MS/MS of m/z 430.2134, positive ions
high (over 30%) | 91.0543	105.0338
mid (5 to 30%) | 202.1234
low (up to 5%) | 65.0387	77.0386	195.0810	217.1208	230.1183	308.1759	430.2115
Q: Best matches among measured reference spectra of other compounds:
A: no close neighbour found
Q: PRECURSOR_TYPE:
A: [M+H]+
Q: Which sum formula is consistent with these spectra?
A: C26H27N3O3
Q: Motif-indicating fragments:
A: 105.0338 = benzoyl, 91.0543 = benzyl/tropylium, 77.0386 = phenyl
Q: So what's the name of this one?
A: 1-benzoyl-N-(1-benzyl-6-oxo-1,6-dihydropyridin-3-yl)-3-methylpiperidine-3-carboxamide
Q: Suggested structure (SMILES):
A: CC1(C(=O)Nc2ccc(=O)n(Cc3ccccc3)c2)CCCN(C(=O)c2ccccc2)C1
Q: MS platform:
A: Bruker timsTOF Pro 2
Q: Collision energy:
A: 40 eV
Q: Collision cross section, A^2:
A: 206.8
